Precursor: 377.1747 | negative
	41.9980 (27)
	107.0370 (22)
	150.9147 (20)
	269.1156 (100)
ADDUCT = [M+Cl]-
FORMULA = C19H26N4O2
FRAGMENTS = 41.9980 CNO-
SMILES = c1(NC(=O)c2n[nH]c3c2CCCCC3)ccc(OCCN(C)C)cc1
INSTRUMENT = Orbitrap ID-X
COLLISION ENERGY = NCE 60%
